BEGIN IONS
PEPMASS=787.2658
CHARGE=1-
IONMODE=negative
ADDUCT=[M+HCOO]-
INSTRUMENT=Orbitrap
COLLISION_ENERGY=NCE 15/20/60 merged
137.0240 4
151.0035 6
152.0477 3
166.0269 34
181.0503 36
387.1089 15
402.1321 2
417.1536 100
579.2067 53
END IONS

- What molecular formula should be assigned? C34H46O18
- NPClassifier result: Shikimates and Phenylpropanoids; Lignans; Furofuranoid lignans
- Candidate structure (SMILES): COc1cc(C2OCC3C(c4cc(OC)c(OC5OC(CO)C(O)C(O)C5O)c(OC)c4)OCC23)cc(OC)c1OC1OC(CO)C(O)C(O)C1O
- What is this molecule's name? Liriodendrin
